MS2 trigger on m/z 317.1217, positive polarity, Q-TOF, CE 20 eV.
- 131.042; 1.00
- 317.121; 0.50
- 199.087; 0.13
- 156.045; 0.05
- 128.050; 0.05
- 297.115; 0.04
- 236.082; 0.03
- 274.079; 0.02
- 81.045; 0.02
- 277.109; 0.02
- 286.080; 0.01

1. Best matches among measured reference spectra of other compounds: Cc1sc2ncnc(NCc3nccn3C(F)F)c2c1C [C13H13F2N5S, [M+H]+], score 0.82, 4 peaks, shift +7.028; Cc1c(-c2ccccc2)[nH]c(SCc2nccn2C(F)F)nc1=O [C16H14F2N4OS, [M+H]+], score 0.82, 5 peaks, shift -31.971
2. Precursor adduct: [M+H]+
3. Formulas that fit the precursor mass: C10H22ClFN4O2S (+2.6 ppm), C16H14F2N4O (+2.7 ppm), C9H20N2O10 (+8.3 ppm); 52 CHNOPSFCl formulas within 10 ppm
4. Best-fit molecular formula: C16H14F2N4O
5. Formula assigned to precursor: C16H15F2N4O+
6. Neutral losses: FH (hydrogen fluoride) to 297.115
7. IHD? 11
8. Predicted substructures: amide, benzene ring, pyridine, imidazole
9. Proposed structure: CN(Cc1nccn1C(F)F)C(=O)c1ccc2ccccc2n1
